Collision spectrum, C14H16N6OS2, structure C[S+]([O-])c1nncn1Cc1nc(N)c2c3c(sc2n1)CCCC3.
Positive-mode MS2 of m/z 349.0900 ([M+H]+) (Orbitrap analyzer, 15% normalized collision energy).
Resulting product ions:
218.0748;29,285.0920;3,349.0897;100
